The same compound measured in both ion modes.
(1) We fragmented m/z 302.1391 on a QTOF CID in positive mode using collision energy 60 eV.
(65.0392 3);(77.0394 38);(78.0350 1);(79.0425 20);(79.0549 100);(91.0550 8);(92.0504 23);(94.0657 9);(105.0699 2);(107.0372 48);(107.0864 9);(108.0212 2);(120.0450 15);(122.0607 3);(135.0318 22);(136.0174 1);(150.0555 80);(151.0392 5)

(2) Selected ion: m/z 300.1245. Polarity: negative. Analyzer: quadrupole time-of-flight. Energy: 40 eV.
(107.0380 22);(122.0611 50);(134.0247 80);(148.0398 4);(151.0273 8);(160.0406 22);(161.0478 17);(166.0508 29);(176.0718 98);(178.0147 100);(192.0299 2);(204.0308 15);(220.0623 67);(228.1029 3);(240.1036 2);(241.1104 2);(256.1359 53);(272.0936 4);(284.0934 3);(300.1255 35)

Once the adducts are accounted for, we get 301.1318 from 302.1391 as [M+H]+; 301.1318 from 300.1245 as [M-H]-.
FORMULA: C17H19NO4
FRAGMENTS: from the [M+H]+ precursor, 150.0555 C8H8NO2+; 107.0372 C6H5NO+; 92.0504 C6H6N+; 79.0549 C6H7+; 77.0394 C6H5+
SMILES: c1(C(=O)O)ccc(NC(=O)C2CC3C=CC2CC3)cc1OC
NAME: rac-4-[(1R,2R,4R)-bicyclo[2.2.2]oct-5-ene-2-amido]-2-methoxybenzoic acid
